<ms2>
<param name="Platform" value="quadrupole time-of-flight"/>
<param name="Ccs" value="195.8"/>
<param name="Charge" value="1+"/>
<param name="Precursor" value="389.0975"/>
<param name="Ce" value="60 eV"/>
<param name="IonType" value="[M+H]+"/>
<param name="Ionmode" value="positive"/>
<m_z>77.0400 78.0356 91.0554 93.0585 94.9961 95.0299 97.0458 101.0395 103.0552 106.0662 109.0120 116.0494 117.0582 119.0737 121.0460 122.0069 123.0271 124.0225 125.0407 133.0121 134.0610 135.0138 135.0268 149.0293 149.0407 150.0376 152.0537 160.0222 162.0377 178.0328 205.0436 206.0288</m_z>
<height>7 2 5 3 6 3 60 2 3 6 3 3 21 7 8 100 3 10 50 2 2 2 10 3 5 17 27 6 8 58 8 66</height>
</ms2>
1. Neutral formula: C19H17FN2O4S
2. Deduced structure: CC1Sc2ccc(C(=O)NC(CC(=O)O)c3ccc(F)cc3)cc2NC1=O
